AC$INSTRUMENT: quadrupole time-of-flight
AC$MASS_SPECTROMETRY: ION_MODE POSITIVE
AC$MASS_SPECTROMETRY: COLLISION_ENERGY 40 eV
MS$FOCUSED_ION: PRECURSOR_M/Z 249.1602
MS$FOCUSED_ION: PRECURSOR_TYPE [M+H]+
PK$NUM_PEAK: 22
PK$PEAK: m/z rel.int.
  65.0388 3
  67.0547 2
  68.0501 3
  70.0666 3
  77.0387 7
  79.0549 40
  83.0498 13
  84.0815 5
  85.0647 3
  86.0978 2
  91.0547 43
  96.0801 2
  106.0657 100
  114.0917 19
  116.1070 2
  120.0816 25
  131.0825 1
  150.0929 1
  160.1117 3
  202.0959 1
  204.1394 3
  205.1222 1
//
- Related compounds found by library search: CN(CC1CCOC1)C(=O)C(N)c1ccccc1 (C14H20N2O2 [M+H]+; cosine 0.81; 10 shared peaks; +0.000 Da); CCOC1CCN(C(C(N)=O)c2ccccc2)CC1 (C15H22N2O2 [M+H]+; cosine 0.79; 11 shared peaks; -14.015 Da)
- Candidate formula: C14H20N2O2
- m/z 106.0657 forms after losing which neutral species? C7H13NO2
- Output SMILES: C1(N(C)C(=O)C(N)c2ccccc2)CCOCC1
